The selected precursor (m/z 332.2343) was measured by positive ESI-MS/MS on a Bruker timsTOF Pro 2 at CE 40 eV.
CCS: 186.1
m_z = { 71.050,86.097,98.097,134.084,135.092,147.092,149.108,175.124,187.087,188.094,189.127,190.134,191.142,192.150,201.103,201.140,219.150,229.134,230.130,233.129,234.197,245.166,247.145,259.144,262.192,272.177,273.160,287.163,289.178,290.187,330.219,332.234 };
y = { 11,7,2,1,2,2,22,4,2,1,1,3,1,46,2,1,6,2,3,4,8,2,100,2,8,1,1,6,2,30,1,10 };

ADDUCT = [M+H]+
NEUTRAL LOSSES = C3H6 (propene) to 290.187
FORMULA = C19H29N3O2
SMILES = Cc1cc(NC(=O)C2CCCO2)cc(N2CCN(C(C)C)CC2)c1
